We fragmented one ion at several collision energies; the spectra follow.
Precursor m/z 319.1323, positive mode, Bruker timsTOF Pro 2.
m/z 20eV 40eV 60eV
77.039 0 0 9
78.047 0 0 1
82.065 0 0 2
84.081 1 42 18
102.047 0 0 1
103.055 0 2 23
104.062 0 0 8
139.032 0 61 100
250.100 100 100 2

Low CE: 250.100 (C14H17ClNO+) most intense. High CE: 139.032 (C8H8Cl+) most intense.
ADDUCT	[M+H]+
FORMULA	C16H19ClN4O
SMILES	Cc1cccc(CC(=O)N2CCCC2Cn2ccnn2)c1Cl
